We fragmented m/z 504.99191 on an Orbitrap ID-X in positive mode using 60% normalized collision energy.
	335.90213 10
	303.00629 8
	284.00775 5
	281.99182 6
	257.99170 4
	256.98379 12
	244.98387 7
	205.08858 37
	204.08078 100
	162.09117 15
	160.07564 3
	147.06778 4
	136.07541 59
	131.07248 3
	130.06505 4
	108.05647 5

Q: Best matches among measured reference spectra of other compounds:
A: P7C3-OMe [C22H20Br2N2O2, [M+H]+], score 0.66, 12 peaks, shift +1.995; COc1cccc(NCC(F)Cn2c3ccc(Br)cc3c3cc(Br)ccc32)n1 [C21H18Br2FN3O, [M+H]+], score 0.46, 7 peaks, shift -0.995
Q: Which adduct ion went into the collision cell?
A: [M+H]+
Q: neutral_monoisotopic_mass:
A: 503.9848
Q: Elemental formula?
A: C22H19Br2FN2O
Q: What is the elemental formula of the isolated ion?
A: C22H20Br2FN2O+
Q: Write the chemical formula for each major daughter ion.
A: 335.90213 C13H8Br2N+; 303.00629 C15H11BrFN+; 281.99182 C15H9BrN+; 256.98379 C13H8BrN+; 244.98387 C12H8BrN+; 162.09117 C10H12NO+; 136.07541 C8H10NO+; 108.05647 C7H8O+
Q: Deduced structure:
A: COc1cccc(NCC(F)Cn2c3ccc(Br)cc3c3cc(Br)ccc32)c1
Q: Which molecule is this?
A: P7C3-A20
